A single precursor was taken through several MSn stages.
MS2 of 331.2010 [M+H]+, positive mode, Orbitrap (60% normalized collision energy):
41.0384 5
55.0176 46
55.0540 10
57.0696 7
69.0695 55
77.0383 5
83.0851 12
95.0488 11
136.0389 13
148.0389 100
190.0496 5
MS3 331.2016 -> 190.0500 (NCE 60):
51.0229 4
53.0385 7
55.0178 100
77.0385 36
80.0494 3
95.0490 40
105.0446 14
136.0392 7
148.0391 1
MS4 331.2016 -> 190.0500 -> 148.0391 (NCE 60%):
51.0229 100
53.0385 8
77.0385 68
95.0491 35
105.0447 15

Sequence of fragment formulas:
C19H27N2O3+ -(C9H19N)-> C10H8NO3+ -(C2H2O)-> C8H6NO2+
FORMULA	C19H26N2O3
SMILES	C(CC(=O)NC1CC(C)CC(C)(C)C1)n1c(=O)oc2ccccc21
